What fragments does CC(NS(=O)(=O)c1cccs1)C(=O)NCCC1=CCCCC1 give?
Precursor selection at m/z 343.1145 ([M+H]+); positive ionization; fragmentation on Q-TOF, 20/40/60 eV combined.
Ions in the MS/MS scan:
67.0547=16  98.9903=18  109.1018=28  146.9576=100  189.9999=90  235.0212=22  247.0211=20  343.1153=58
